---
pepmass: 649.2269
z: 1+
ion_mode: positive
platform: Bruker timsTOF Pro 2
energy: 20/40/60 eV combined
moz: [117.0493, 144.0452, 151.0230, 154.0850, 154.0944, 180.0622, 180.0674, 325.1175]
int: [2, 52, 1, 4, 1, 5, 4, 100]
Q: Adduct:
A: [2M+H]+
Q: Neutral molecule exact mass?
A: 324.1086
Q: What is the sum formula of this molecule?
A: C16H15F3N2O2
Q: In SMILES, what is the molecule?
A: O=C(c1cc(-c2ccccc2)no1)N1CCCC(C(F)(F)F)C1
